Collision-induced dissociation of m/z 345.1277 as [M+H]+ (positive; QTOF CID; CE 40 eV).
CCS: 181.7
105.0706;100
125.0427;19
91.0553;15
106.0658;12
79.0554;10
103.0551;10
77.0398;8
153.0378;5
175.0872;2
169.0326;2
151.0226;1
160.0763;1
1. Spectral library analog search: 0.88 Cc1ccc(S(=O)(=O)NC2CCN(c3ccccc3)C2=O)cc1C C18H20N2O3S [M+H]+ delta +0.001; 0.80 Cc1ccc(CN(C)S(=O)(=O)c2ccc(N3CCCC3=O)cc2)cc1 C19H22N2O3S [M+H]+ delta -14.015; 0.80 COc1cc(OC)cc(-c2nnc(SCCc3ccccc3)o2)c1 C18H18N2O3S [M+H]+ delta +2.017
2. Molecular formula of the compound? C18H20N2O3S
3. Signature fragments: 77.0398 = phenyl
4. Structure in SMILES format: Cc1ccc(S(=O)(=O)NC2CCN(c3ccccc3)C2=O)c(C)c1
